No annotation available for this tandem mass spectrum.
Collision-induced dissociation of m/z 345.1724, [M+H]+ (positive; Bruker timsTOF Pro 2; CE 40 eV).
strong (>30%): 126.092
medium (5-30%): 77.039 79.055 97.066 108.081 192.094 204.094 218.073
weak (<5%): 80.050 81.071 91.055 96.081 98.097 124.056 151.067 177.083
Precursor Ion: C18H22FN4O2+
Fragments: 218.073 C11H9FN3O+; 204.094 C11H11FN3+; 192.094 C10H11FN3+; 126.092 C7H12NO+; 97.066 C6H9O+
Formula: C18H21FN4O2
Rdbe: 10
Groups: amide; alcohol; tertiary amine; benzene ring; piperidine; pyrrolidine; pyrazole
Smiles: Cc1cc(NC(=O)CN2CC3C(CO)C3C2)n(-c2ccc(F)cc2)n1
